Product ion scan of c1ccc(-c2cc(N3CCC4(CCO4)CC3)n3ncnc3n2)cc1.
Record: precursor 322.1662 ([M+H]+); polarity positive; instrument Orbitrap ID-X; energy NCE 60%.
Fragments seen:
**dominant (above 30% of base peak)** 224.093 [C12H10N5+]
**intermediate (5-30%)** 128.049, 146.060, 212.093 [C11H10N5+], 263.129 [C16H15N4+], 292.156 [C17H18N5+], 294.136 [C16H16N5O+]
**minor (below 5%)** 55.018 [C3H3O+], 79.054 [C6H7+], 170.071, 171.067 [C9H7N4+], 182.071, 195.067 [C11H7N4+], 322.167 [C18H20N5O+]
